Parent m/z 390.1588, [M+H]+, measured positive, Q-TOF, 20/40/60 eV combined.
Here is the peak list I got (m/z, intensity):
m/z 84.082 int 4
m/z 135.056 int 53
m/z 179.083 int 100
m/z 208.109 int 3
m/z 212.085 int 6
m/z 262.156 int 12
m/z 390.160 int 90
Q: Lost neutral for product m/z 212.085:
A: C9H10N2O2
Q: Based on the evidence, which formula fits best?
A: C20H24ClN3O3
Q: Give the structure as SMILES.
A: CC1Cc2c(C(=O)N3CCC(Oc4ccc(Cl)cc4)CC3)n[nH]c2C(C)O1
